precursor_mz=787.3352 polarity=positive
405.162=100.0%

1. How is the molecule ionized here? [2M+Na]+
2. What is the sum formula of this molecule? C19H27FN2O3S
3. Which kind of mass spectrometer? Bruker timsTOF Pro 2
4. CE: 40 eV
5. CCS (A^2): 267.1
